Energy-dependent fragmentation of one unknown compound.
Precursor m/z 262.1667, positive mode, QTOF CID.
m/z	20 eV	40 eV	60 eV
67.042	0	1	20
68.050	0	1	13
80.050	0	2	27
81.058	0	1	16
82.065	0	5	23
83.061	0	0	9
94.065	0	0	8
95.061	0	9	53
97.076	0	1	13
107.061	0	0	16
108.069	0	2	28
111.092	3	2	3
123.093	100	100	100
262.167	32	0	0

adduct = [M+H]+
fragments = 123.093 C7H11N2+; 108.069 C6H8N2+; 107.061 C6H7N2+; 97.076 C5H9N2+; 95.061 C5H7N2+; 80.050 C5H6N+
formula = C13H19N5O
smiles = c1(CC)nn(C)cc1CNc1cc(OCC)ncn1
name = 6-ethoxy-N-[(3-ethyl-1-methyl-1H-pyrazol-4-yl)methyl]pyrimidin-4-amine
